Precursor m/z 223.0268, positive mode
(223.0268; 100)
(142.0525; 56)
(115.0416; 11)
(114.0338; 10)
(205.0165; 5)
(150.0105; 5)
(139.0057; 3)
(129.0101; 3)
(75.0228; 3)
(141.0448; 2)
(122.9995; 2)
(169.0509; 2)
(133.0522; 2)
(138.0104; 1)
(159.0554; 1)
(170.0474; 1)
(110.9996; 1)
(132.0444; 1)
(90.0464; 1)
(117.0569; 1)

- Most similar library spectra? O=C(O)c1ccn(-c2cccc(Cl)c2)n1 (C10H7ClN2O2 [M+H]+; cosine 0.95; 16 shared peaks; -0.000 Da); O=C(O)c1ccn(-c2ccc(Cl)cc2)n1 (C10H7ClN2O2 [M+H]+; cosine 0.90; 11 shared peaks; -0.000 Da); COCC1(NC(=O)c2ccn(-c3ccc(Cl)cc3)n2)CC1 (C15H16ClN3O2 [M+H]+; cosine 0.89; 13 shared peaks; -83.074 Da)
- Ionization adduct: [M+H]+
- neutral_monoisotopic_mass: 222.0196
- Possible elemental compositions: C10H7ClN2O2 (-0.4 ppm), C9H7N2O3P (+0.4 ppm), C5H4F2N4O4 (-2.4 ppm), C5H8Cl2N6 (+3.5 ppm), C5H10ClF3N2S (-4.5 ppm); 11 CHNOPSFCl formulas within 5 ppm
- What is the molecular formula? C10H7ClN2O2
- Any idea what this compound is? 1-(2-chlorophenyl)-1H-pyrazole-3-carboxylic acid
- Molecular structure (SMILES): O=C(O)c1ccn(-c2ccccc2Cl)n1
- Instrument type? Orbitrap ID-X
- Collision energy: merged NCE 20/60
